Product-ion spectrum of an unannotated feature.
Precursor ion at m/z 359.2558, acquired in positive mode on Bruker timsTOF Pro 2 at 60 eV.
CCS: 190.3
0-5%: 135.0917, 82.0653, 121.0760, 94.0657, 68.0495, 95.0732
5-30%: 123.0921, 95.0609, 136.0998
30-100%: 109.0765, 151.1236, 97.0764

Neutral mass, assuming [M+H]+: 359.2558 - 1.0073 = 358.2485 Da.
We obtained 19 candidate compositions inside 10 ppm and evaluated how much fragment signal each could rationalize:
C19H30N6O +1.2 ppm, 100%
C16H31FN6O2 -2.0 ppm, 100%
C17H35N4O2P -3.5 ppm, 100%
C16H34N6OS -8.3 ppm, 100%
Parsimony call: C19H30N6O (+1.2 ppm, RDBE 8) beats C16H31FN6O2, which covers the fragments equally but needs more heteroatom kinds.
Main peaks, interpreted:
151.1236 C9H15N2+, loss of C10H16N4O
136.0998 C8H12N2+, loss of C11H19N4O
135.0917 C8H11N2+, loss of C11H20N4O
123.0921 C7H11N2+, loss of C12H20N4O
121.0760 C7H9N2+, loss of C12H22N4O
109.0765 C6H9N2+, loss of C13H22N4O
97.0764 C5H9N2+, loss of C14H22N4O
95.0609 C5H7N2+, loss of C14H24N4O
82.0653 C5H8N+, loss of C14H23N5O
Assigned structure CN1C(=O)CC(CNCc2cn(C)nc2C(C)(C)C)C1c1nccn1C; molecular formula C19H30N6O.
